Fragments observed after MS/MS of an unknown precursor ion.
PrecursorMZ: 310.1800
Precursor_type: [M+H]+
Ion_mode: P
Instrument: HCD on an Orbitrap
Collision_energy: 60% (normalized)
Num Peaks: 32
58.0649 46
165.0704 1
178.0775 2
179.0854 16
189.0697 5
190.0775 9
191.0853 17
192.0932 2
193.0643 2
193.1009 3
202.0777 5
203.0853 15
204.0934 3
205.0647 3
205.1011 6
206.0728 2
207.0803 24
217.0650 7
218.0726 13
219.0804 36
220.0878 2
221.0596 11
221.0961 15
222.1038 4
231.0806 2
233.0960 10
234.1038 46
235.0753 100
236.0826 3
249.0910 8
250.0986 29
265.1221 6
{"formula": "C20H23NO2", "class": "Alkaloids and derivatives > 6,6a-secoaporphines", "smiles": "COc1cc(CCN(C)C)c2ccc3ccccc3c2c1OC", "name": "Atherosperminine"}
